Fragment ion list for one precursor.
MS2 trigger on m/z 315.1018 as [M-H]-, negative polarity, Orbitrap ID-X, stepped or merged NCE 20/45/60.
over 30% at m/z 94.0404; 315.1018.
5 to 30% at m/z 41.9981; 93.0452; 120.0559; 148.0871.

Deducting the [M-H]- adduct from the precursor gives 315.1018 + 1.0073 = 316.1091 Da.
Entry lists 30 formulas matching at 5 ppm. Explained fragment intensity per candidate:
C16H17ClN4O 0.0 ppm, 100%
C15H17N4O2P +0.5 ppm, 100%
C11H14F2N6O3 -1.5 ppm, 100%
Tie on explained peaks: C16H17ClN4O vs C15H17N4O2P. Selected C16H17ClN4O at 0.0 ppm, RDBE 10.
The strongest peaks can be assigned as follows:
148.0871 C8H10N3-, loss of C8H6ClNO
120.0559 C6H6N3-, loss of C10H10ClNO
94.0404 C4H4N3-, loss of C12H12ClNO
93.0452 C5H5N2-, loss of C11H11ClN2O
41.9981 CNO-, loss of C15H16ClN3; cyanate
Final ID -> n1cnccc1NC1CCN(C(=O)c2ccccc2Cl)CC1 | C16H17ClN4O
